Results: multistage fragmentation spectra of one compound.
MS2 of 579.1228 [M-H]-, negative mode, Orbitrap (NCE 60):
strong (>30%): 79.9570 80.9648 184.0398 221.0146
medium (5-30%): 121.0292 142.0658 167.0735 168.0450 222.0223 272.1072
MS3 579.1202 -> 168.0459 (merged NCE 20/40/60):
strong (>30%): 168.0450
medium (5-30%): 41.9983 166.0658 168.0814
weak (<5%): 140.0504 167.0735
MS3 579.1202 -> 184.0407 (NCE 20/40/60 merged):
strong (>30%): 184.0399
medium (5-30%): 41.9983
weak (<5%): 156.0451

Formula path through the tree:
C32H23N2O7S- -(C21H17NO6S)-> C11H6NO-
1. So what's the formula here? C32H24N2O7S
2. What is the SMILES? COC(=O)c1ccc(C(=O)Nc2ccc(-c3ccc(C(=O)Nc4cccc5cccc(S(=O)(=O)O)c45)cc3)cc2)cc1
3. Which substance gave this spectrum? DRI-C21045
